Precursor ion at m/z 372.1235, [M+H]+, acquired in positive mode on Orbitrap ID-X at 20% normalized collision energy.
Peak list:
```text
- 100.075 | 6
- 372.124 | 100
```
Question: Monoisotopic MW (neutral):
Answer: 371.1167
Question: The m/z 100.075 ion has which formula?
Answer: C5H10NO+
Question: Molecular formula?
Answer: C17H23Cl2N3O2
Question: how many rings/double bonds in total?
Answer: 7
Question: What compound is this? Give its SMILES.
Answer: CN1CCOC(C(=O)N2CCCN(c3ccc(Cl)c(Cl)c3)CC2)C1
